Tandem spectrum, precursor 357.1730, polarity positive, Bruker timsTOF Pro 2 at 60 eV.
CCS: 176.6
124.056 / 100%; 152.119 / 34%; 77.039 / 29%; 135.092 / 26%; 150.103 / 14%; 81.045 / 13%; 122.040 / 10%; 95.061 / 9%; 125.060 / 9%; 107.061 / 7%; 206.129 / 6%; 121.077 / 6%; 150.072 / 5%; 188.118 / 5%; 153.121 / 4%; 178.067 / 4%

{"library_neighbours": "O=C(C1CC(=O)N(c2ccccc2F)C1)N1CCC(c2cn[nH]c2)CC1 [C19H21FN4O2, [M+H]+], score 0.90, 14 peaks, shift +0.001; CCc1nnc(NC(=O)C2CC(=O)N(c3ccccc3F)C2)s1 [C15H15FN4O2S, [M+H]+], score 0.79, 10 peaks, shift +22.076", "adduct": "[M+H]+", "candidate_formulas": "C20H25N2O2P (+1.0 ppm), C19H21FN4O2 (+2.4 ppm), C13H23F3N4O4 (-4.0 ppm), C15H30Cl2N2O3 (+6.7 ppm), C16H25FN4O2S (-7.0 ppm); 62 CHNOPSFCl formulas within 10 ppm", "formula": "C19H21FN4O2", "groups": "amide, lactam, benzene ring, piperidine, pyrazole, aryl fluoride", "smiles": "O=C(C1CC(=O)N(c2ccccc2F)C1)N1CCC(c2ccn[nH]2)CC1"}
